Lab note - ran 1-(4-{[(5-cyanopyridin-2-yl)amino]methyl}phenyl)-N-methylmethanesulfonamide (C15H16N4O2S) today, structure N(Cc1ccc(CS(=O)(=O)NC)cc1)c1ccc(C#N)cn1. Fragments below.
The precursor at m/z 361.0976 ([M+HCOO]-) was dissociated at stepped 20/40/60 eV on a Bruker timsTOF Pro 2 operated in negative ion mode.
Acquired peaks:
mz,intensity
64.9721,2
92.9899,2
93.9972,12
116.0257,5
118.0407,15
132.0816,2
220.0880,20
315.0923,100
